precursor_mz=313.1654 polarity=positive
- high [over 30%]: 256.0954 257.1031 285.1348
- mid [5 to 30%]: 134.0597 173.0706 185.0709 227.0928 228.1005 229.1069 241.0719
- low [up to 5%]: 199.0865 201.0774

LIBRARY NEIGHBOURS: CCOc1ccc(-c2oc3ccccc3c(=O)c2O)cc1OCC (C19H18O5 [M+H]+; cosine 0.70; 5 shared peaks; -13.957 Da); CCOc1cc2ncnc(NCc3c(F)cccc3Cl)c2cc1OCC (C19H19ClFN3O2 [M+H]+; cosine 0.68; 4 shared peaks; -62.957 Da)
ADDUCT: [M+H]+
FORMULA: C17H20N4O2
SMILES: CCOc1ccc(-n2nc3c(OCC)nnc(C)c3c2C)cc1
INSTRUMENT: Orbitrap ID-X
COLLISION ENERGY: NCE 60%
